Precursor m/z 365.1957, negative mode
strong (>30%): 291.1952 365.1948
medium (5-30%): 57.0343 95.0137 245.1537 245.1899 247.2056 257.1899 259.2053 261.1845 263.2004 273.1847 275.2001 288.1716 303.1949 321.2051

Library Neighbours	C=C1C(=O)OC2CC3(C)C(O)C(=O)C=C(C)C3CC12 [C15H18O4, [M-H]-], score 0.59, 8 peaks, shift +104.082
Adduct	[M-H]-
Candidate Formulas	C19H25F3N4 (-0.4 ppm), C16H32ClFN4S (+2.6 ppm), C14H23FN10O (-2.9 ppm), C20H30O6 (-3.4 ppm), C16H27ClN8 (-4.8 ppm); 18 CHNOPSFCl formulas within 5 ppm
Formula	C20H30O6
Fragments	291.1952 C18H27O3-, 288.1716 C18H24O3-, 275.2001 C18H27O2-
Groups	lactone; alcohol; epoxide
Smiles	CC1CCC2(C)C(CC(O)C(O)C23CO3)C1(C)CCC1=CC(=O)OC1O
Instrument	Orbitrap ID-X
Collision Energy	NCE 30%
